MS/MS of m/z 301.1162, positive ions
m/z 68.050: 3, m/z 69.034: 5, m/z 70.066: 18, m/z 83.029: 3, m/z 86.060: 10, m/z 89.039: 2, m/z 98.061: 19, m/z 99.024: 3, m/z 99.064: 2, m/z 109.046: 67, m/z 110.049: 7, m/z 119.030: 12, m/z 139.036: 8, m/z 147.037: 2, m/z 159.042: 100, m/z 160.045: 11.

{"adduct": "[M+H]+", "candidate_formulas": "C14H15F3N2O2 (+1.2 ppm), C12H12N8O2 (+2.0 ppm), C12H20N4OS2 (+3.6 ppm), C13H20ClF3O2 (-4.9 ppm), C10H22FN2O3PS (+5.5 ppm); 41 CHNOPSFCl formulas within 10 ppm", "formula": "C14H15F3N2O2", "smiles": "c1cc(CC(=O)N2CCC(C(N)=O)C2)cc(C(F)(F)F)c1", "name": "1-{2-[3-(trifluoromethyl)phenyl]acetyl}pyrrolidine-3-carboxamide", "instrument": "Bruker timsTOF Pro 2", "collision_energy": "60 eV", "ccs": "166.1"}
